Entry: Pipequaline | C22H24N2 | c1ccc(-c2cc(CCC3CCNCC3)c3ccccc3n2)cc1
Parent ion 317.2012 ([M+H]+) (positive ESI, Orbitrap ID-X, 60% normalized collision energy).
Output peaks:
56.0494 → 16 "C3H6N+";
69.0697 → 12 "C5H9+";
82.0649 → 29 "C5H8N+";
98.0963 → 92 "C6H12N+";
206.0964 → 66 "C15H12N+";
219.1042 → 100 "C16H13N+";
220.1121 → 31 "C16H14N+";
232.1121 → 24 "C17H14N+"
